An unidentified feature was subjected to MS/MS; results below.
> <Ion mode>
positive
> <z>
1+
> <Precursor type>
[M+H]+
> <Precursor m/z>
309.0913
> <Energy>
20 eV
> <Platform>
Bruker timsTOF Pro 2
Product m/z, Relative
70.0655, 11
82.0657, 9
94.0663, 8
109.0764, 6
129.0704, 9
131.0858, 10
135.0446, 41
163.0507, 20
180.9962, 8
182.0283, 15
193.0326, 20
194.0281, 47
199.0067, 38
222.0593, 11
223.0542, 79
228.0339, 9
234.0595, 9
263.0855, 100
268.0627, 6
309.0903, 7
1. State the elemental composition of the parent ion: C14H17N2O4S+
2. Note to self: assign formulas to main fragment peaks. 263.0855 C13H15N2O2S+, 223.0542 C10H11N2O2S+, 199.0067 C8H7O4S+, 194.0281 C9H8NO2S+, 193.0326 C10H9O2S+, 182.0283 C8H8NO2S+, 135.0446 C8H7O2+, 70.0655 C4H8N+
3. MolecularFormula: C14H16N2O4S
4. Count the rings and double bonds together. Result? 8
5. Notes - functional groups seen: carboxylic acid, nitrile, sulfonamide, benzene ring
6. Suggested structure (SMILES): C=CCN(CCC#N)S(=O)(=O)c1cccc(CC(=O)O)c1
